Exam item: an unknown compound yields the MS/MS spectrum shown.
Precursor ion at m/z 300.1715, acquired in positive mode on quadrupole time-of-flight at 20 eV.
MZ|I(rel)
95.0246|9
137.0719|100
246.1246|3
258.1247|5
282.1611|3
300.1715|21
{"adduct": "[M+H]+", "neutral_mass": "299.1634", "precursor_ion": "C17H22N3O2+", "fragments": "258.1247 C14H16N3O2+, 137.0719 C7H9N2O+, 95.0246 C4H3N2O+", "neutral_losses": "C3H6 (propene) to 258.1247", "formula": "C17H21N3O2", "rdbe": "9", "groups": "amide; benzene ring; pyrazole", "smiles": "CC(C)n1ccc(C(=O)Nc2ccc(OCC3CC3)cc2)n1"}
